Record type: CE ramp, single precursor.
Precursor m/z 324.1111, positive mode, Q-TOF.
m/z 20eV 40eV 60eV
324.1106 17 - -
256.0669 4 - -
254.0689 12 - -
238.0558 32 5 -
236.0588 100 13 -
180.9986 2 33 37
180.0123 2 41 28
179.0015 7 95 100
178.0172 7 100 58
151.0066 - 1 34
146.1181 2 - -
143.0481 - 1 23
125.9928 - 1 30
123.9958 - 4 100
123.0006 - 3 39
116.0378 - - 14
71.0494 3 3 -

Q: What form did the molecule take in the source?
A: [M+H]+
Q: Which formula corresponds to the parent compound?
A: C15H18ClN3O3
Q: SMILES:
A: c1(C(=O)NC(C)COC2CCOC2)n[nH]c2ccc(Cl)cc12
Q: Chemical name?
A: 5-chloro-N-[1-(oxolan-3-yloxy)propan-2-yl]-1H-indazole-3-carboxamide
